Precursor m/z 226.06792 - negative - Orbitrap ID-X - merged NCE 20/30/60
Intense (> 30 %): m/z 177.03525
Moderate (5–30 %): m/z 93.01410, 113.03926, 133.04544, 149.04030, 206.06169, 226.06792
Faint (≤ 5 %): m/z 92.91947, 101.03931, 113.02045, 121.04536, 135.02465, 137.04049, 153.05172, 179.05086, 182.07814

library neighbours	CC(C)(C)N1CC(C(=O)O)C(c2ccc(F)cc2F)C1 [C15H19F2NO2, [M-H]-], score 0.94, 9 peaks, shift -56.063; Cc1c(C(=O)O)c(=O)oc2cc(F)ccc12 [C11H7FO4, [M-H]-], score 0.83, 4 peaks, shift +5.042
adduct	[M-H]-
candidate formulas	C6H12ClF2N5 (+1.2 ppm), C8H18ClNO2S (+2.3 ppm), C11H11F2NO2 (-2.6 ppm); 6 CHNOPSFCl formulas within 5 ppm
formula	C11H11F2NO2
precursor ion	C11H10F2NO2-
fragments	206.06169 C11H9FNO2-; 177.03525 C10H6FO2-; 149.04030 C9H6FO-; 133.04544 C9H6F-; 93.01410 C6H2F-
name	(3S,4R)-4-(2,4-DIFLUOROPHENYL)PYRROLIDINE-3-CARBOXYLIC ACID
smiles	Fc1ccc(C2CNCC2C(=O)O)c(F)c1
